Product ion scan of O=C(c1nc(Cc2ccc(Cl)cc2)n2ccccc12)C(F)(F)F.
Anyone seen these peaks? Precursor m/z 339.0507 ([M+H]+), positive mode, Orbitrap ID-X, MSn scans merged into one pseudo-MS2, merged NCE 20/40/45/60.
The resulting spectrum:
- 52.0307; 3
- 63.0228; 3
- 79.0415; 21
- 89.0385; 5 = C7H5+
- 91.0415; 9
- 119.0364; 22
- 125.0151; 44 = C7H6Cl+
- 130.0524; 17 = C8H6N2+
- 137.0151; 3
- 206.0838; 5 = C14H10N2+
- 214.0418; 9
- 227.0427; 28 = C10H6F3N2O+
- 241.0527; 7 = C14H10ClN2+
- 269.0477; 63 = C15H10ClN2O+
- 287.0583; 19
- 339.0506; 100 = C16H11ClF3N2O+
